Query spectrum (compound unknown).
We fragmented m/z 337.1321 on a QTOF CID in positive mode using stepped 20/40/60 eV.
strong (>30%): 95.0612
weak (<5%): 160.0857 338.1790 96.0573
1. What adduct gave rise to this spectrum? [M+H]+
2. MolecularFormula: C15H20N4O3S
3. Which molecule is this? 1-(4-methoxybenzenesulfonyl)-N-[(1-methyl-1H-pyrazol-4-yl)methyl]azetidin-3-amine
4. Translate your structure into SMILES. COc1ccc(S(=O)(=O)N2CC(NCc3cnn(C)c3)C2)cc1
